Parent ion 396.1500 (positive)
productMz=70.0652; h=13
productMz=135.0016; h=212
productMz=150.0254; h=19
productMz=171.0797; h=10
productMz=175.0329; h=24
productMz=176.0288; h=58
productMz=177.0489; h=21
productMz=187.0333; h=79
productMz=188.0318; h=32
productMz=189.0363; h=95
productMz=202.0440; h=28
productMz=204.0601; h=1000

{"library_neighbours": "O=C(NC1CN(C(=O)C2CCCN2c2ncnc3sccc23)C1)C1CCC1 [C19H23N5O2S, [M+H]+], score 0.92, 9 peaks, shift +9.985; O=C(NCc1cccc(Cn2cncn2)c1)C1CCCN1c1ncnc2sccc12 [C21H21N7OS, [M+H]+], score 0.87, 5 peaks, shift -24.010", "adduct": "[M+H]+", "formula": "C20H21N5O2S", "fragments": "204.0601 C10H10N3S+, 187.0333 C10H7N2S+, 176.0288 C8H6N3S+, 135.0016 C6H3N2S+", "rdbe": "13", "smiles": "s1ccc2c(N3CCCC3C(=O)Nc3cc(NC(C)=O)ccc3C)ncnc12", "instrument": "Bruker timsTOF Pro 2", "collision_energy": "60 eV", "ccs": "190.1"}
